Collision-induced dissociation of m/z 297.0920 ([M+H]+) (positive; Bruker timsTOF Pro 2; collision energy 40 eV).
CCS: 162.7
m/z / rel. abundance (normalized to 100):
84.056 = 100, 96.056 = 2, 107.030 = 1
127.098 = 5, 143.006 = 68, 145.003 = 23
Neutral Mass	296.0840
Fragments	143.006 C7H5ClF+, 127.098 C5H11N4+, 84.056 C3H6N3+
Formula	C13H14ClFN4O
Rdbe	8
Groups	amide; benzene ring; aryl fluoride; aryl chloride
Name	2-(2-chloro-6-fluorophenyl)-N-methyl-N-[(1-methyl-1H-1,2,4-triazol-5-yl)methyl]acetamide
Smiles	CN(Cc1ncnn1C)C(=O)Cc1c(F)cccc1Cl
